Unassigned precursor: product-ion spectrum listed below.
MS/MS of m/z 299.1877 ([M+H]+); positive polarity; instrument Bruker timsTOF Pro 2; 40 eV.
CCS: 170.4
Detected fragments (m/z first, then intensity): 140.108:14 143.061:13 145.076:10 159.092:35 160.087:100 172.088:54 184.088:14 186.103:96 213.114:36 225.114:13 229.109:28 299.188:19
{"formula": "C17H22N4O", "smiles": "Cc1ccc2ncnc(N3CCNC(=O)C3CC(C)C)c2c1", "name": "3-(2-methylpropyl)-4-(6-methylquinazolin-4-yl)piperazin-2-one"}
